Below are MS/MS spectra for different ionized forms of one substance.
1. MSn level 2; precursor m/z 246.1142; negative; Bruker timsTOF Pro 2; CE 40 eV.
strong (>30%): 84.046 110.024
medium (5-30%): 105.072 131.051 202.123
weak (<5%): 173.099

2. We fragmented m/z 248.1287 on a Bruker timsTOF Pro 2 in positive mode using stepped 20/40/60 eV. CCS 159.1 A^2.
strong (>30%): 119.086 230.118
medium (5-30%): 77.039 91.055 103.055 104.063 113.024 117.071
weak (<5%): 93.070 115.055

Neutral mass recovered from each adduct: 247.1215 from 246.1142 as [M-H]-; 247.1214 from 248.1287 as [M+H]+.
Formula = C14H17NO3
Fragments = from the [M+H]+ precursor, 230.118 C14H16NO2+; 119.086 C9H11+; 117.071 C9H9+; 103.055 C8H7+; 91.055 C7H7+
Name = 2-{[2-(4-methylphenyl)ethyl]carbamoyl}cyclopropane-1-carboxylic acid
Smiles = Cc1ccc(CCNC(=O)C2CC2C(=O)O)cc1
